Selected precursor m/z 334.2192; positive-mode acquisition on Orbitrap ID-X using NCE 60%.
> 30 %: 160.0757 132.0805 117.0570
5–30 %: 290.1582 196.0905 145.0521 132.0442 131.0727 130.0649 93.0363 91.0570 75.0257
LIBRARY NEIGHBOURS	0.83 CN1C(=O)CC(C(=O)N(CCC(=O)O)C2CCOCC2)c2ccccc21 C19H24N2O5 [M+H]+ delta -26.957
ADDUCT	[M+H]+
FORMULA	C19H31NO2Si
SMILES	CC(C)[Si](OC1CCCC(=O)c2cccnc21)(C(C)C)C(C)C
